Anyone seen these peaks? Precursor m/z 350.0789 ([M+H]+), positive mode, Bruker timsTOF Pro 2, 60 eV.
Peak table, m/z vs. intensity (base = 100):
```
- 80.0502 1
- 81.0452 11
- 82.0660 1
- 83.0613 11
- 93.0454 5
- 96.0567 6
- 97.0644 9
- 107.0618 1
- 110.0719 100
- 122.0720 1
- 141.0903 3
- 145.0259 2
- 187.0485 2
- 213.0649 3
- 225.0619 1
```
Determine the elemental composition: C13H14F3N3O3S
Structure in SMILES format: C(CO)n1nc(NS(=O)(=O)c2ccc(C(F)(F)F)cc2)cc1C
